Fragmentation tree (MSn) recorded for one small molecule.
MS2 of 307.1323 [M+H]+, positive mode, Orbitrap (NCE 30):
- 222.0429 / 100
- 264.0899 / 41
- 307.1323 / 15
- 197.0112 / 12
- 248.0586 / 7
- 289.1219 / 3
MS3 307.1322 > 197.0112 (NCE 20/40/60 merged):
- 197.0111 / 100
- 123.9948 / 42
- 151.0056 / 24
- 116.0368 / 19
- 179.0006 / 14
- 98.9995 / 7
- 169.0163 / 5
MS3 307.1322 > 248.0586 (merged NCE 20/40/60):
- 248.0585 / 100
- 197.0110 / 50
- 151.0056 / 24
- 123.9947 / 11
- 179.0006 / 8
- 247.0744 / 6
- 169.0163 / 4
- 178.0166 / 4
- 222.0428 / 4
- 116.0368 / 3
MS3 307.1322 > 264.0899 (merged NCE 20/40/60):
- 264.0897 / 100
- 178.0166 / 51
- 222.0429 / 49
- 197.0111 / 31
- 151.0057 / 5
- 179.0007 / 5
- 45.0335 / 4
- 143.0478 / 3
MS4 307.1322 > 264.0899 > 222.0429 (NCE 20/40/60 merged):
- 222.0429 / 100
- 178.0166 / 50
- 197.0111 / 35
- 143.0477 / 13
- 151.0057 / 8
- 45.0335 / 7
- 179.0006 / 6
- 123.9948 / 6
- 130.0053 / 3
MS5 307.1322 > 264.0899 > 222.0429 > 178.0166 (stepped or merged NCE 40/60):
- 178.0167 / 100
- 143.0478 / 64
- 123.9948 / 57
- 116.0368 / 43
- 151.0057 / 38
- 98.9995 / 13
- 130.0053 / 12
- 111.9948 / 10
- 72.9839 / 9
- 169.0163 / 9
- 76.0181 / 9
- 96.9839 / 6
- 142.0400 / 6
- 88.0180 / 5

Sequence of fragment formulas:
C15H20ClN4O+ -(C3H9N)-> C12H11ClN3O+
C15H20ClN4O+ -(C2H5N)-> C13H15ClN3O+ -(C3H6)-> C10H9ClN3O+ -(C2H4O)-> C8H5ClN3+
Question: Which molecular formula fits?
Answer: C15H19ClN4O
Question: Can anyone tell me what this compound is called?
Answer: 1-{6-CHLOROIMIDAZO[1,2-A]PYRIDINE-2-CARBONYL}-4-PROPYLPIPERAZINE
Question: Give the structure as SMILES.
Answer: CCCN1CCN(C(=O)c2cn3cc(Cl)ccc3n2)CC1
